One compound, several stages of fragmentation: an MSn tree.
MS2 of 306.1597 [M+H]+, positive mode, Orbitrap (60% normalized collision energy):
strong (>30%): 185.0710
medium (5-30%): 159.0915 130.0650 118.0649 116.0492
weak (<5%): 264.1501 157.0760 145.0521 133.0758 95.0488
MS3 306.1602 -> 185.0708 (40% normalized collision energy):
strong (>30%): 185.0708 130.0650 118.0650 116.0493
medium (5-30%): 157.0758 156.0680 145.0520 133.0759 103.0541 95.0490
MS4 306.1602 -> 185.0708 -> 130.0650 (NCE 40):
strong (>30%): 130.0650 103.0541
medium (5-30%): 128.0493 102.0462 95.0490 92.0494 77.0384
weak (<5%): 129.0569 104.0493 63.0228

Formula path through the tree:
C19H20N3O+ -(C8H11N)-> C11H9N2O+ -(C2HNO)-> C9H8N+
Which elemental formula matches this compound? C19H19N3O
Identify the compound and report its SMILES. CCc1ccccc1NC(=O)c1cnn(-c2ccccc2)c1C
